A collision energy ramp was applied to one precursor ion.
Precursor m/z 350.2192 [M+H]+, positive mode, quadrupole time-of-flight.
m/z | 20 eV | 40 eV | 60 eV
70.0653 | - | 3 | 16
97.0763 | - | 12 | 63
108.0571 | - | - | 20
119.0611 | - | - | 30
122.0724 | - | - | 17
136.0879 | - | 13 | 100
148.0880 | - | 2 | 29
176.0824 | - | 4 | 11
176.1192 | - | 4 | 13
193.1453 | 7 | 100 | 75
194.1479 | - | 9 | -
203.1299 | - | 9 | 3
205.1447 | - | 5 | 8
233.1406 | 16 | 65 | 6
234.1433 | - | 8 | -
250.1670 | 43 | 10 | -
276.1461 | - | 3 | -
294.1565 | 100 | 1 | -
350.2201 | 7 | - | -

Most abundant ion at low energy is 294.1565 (C13H20N5O3+); at high energy it is 136.0879 (C7H10N3+).
Fragments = 294.1565 C13H20N5O3+; 250.1670 C12H20N5O+; 233.1406 C12H17N4O+; 193.1453 C10H17N4+; 176.1192 C10H14N3+; 176.0824 C9H10N3O+; 148.0880 C8H10N3+; 136.0879 C7H10N3+
Formula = C17H27N5O3
Smiles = O(C(=O)NCC(=O)Nc1ccc(N2CCN(C)CC2)cn1)C(C)(C)C
